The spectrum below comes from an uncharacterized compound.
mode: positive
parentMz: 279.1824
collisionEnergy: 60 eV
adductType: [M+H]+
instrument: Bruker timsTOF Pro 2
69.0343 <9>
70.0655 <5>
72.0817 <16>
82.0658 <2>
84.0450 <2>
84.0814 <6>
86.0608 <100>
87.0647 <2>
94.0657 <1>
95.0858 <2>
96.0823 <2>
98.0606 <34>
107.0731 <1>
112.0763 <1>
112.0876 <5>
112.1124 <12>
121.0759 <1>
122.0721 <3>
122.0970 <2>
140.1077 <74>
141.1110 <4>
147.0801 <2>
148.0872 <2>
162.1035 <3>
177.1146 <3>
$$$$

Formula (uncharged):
C14H22N4O2
Can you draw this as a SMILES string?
Cc1cc(NC(=O)C(C(C)C)N2CCCC2=O)nn1C
